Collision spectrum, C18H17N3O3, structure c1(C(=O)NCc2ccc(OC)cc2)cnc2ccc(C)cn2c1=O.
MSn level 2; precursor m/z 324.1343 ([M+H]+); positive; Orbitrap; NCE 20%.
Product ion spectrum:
(324.1337, 88%); (189.0657, 8%); (136.0755, 8%); (121.0646, 100%)
